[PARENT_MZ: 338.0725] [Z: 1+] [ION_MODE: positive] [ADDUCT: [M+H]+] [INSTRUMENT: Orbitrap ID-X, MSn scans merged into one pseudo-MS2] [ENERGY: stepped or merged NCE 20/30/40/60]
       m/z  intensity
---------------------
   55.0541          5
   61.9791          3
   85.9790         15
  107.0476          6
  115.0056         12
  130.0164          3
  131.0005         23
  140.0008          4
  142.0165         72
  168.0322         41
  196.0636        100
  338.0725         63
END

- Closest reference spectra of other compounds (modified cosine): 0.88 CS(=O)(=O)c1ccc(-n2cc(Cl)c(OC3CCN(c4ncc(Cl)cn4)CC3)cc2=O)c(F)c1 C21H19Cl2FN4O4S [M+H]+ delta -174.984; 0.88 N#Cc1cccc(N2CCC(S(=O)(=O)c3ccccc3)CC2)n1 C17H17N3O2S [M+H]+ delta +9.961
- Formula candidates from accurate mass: C15H16ClN3O2S (+0.1 ppm), C13H10ClF2N7 (-0.6 ppm), C13H18ClFNO4P (+1.8 ppm); 48 CHNOPSFCl formulas within 5 ppm
- Provide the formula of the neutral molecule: C15H16ClN3O2S
- Precursor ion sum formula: C15H17ClN3O2S+
- Groups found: sulfone, benzene ring, piperidine, pyrimidine, aryl chloride
- What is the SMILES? O=S(=O)(c1ccccc1)C1CCN(c2ncc(Cl)cn2)CC1
